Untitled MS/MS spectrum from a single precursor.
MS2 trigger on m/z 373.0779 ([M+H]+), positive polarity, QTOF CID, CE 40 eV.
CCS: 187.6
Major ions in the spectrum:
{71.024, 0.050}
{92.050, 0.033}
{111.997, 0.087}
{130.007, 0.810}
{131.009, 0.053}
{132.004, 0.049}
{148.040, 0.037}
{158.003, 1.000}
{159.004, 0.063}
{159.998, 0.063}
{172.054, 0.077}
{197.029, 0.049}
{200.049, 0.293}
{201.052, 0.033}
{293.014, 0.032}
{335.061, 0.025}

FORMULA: C14H14F2N4O4S
SMILES: CCCn1c(O)nnc1SCC(=O)Nc1ccc2c(c1)OC(F)(F)O2
